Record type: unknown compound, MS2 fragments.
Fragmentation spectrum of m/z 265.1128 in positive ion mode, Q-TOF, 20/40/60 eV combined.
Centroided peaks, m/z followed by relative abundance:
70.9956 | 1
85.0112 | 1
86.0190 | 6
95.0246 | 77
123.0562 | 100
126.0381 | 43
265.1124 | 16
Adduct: [M+H]+
Formula: C12H16N4OS
Groups: amide, pyrazole, thiazole
Smiles: n1(CC)cc(C(=O)NCc2nc(C)c(C)s2)cn1
